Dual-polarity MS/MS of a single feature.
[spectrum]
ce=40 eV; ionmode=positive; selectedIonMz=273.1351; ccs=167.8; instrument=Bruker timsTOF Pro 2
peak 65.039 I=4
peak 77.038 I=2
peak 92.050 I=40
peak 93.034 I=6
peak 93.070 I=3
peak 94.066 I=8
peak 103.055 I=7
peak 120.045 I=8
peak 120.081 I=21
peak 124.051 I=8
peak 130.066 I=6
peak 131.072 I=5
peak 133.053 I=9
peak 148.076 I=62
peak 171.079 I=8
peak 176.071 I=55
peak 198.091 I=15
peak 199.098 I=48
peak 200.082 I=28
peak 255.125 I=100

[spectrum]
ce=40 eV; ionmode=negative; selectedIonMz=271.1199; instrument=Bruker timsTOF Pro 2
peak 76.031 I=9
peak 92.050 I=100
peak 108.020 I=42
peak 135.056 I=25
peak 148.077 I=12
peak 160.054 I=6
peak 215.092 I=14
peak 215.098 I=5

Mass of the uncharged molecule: 272.1278 from 273.1351 as [M+H]+; 272.1272 from 271.1199 as [M-H]-.
Based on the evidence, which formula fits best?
C14H16N4O2
Main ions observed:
from the [M+H]+ precursor, 255.125 C14H15N4O+; 199.098 C11H11N4+; 176.071 C10H10NO2+; 148.076 C9H10NO+; 92.050 C6H6N+
Tentative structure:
CCC(=O)Nc1cccc(C(=O)Nc2ccn(C)n2)c1
Proper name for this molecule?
N-(1-methyl-1H-pyrazol-3-yl)-3-propanamidobenzamide
